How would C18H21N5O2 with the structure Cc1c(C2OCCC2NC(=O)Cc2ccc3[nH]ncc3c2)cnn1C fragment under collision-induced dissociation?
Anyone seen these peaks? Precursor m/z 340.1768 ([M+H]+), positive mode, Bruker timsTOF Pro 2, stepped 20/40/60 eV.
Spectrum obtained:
77.0390 42
86.0606 151
97.0768 75
109.0767 94
123.0923 38
131.0612 941
135.0924 42
147.0927 62
152.1192 144
159.0563 118
164.1190 308
182.1298 999
244.1087 734
322.1665 47
340.1767 265
CCS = 179.9
